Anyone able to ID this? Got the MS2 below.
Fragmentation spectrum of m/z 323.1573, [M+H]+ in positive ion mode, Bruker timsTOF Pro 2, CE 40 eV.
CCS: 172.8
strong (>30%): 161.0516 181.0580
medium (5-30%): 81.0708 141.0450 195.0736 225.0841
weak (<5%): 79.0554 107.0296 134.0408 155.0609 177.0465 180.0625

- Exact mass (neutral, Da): 322.1493
- Give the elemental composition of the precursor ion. C17H21F2N2O2+
- Key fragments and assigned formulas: 225.0841 C11H11F2N2O+, 181.0580 C9H7F2N2+, 81.0708 C6H9+
- Which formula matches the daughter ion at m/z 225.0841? C11H11F2N2O+
- What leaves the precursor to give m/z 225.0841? C6H10O
- Which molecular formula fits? C17H20F2N2O2
- Rings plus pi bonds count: 8
- What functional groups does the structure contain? aniline nitrogen; nitrile; benzene ring
- SMILES: N#Cc1c(C(F)F)cccc1N1CCOC2(CCOCC2)CC1
